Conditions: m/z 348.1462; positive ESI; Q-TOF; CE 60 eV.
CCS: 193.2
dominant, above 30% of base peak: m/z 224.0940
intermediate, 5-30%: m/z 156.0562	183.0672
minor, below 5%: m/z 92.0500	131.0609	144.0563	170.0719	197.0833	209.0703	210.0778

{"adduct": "[M+H]+", "precursor_ion": "C19H18N5O2+", "formula": "C19H17N5O2", "groups": "alcohol, aniline nitrogen, benzene ring, imidazole, pyrimidine", "smiles": "c1cc(Oc2ccc(CO)cc2)ccc1Nc1ncnc2c1ncn2C"}
